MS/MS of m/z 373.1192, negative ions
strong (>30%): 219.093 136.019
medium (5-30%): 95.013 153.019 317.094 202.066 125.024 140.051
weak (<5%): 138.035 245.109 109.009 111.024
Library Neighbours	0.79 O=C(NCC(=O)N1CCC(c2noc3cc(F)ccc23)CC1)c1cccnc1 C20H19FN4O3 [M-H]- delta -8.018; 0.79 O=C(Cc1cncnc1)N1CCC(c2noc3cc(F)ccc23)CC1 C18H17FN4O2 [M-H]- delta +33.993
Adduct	[M-H]-
Candidate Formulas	C17H19ClN6O2 (+1.8 ppm), C19H19FN2O5 (-3.5 ppm), C21H21F2O2P (+4.7 ppm); 63 CHNOPSFCl formulas within 5 ppm
Formula	C19H19FN2O5
Smiles	O=c1cc(CO)oc(CN2CCC(c3noc4cc(F)ccc34)CC2)c1O
Instrument	Orbitrap ID-X
Collision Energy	NCE 30%
